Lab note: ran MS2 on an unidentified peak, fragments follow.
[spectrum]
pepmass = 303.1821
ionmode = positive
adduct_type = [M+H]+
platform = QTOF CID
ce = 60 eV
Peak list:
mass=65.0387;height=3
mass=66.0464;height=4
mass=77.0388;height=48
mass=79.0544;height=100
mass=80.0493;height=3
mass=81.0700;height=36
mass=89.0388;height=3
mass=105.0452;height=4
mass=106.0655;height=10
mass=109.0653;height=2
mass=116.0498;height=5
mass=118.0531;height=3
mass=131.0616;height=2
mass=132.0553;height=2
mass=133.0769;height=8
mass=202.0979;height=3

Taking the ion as [M+H]+, the neutral mass is 303.1821 - 1.0073 = 302.1748 Da.
The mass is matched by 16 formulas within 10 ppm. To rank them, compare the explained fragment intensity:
C16H22N4O2 +1.8 ppm, 100%
C9H19FN10O +6.9 ppm, 97%
C14H21F3N4 +9.9 ppm, 95%
C9H22N10S -0.5 ppm, 94%
Fragments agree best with C16H22N4O2, which has 8 rings plus double bonds and a +1.8 ppm error.
Consistent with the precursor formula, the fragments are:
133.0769 C8H9N2+, loss of C8H14N2O2
116.0498 C8H6N+, loss of C8H17N3O2
106.0655 C7H8N+, loss of C9H15N3O2
81.0700 C6H9+, loss of C10H14N4O2
79.0544 C6H7+, loss of C10H16N4O2
77.0388 C6H5+, loss of C10H18N4O2
66.0464 C5H6+, loss of C11H17N4O2
Solution: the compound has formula C16H22N4O2 and SMILES CC(C)(C)C#CC(=O)N1CCCCC1c1[nH]ncc1C(N)=O.
